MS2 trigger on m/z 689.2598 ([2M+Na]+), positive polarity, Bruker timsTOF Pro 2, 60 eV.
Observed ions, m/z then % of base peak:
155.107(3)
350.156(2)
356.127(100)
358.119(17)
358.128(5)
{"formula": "C16H20ClN5O"}
